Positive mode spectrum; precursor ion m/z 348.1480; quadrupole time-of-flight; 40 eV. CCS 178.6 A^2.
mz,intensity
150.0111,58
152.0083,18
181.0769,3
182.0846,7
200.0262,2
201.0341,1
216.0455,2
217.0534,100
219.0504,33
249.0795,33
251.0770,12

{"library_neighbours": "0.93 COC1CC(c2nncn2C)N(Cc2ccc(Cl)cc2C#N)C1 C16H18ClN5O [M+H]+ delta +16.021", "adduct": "[M+H]+", "formula": "C18H22ClN3O2", "groups": "amide, methoxy, tertiary amine, nitrile, benzene ring, pyrrolidine, aryl chloride", "smiles": "COC1CC(C(=O)N2CCCC2)N(Cc2ccc(Cl)cc2C#N)C1"}
